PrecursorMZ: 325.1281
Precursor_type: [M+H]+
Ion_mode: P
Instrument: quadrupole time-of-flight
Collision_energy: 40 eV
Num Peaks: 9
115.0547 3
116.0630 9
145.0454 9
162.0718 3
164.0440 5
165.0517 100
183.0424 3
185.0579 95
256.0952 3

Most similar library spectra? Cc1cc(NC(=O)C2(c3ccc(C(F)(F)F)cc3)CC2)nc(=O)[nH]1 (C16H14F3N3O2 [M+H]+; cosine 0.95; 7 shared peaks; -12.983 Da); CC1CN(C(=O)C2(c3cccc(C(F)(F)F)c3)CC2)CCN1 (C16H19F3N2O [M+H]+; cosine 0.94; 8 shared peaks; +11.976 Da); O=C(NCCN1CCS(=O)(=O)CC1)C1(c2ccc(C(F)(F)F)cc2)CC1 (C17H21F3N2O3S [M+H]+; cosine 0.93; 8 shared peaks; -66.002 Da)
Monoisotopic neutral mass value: 324.1198
Candidate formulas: C7H17ClF4N8 (+2.3 ppm), C15H15F3N4O (+3.2 ppm), C7H19F3N6O3S (+5.2 ppm); 52 CHNOPSFCl formulas within 10 ppm
Chemical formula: C15H15F3N4O
Precursor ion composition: C15H16F3N4O+
Which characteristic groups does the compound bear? amide, benzene ring, trifluoromethyl
Molecular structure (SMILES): O=C(CCn1ccnn1)NC1CC1c1ccccc1C(F)(F)F
Title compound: 3-(1H-1,2,3-triazol-1-yl)-N-{2-[2-(trifluoromethyl)phenyl]cyclopropyl}propanamide
